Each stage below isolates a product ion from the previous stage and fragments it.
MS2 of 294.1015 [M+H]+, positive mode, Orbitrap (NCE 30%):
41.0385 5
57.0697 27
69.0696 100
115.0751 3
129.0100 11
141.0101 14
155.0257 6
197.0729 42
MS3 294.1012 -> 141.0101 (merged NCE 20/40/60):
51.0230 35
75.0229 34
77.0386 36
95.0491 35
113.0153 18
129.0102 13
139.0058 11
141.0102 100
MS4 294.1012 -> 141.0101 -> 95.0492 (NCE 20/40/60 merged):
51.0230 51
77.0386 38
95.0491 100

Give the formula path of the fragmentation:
C14H17ClN3O2+ -(C7H11N3O)-> C7H6ClO+
Question: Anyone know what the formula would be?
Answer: C14H16ClN3O2
Question: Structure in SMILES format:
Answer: CC(C)(C)C(=O)C(Oc1ccc(Cl)cc1)n1cncn1
Question: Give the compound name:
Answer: triadimefon
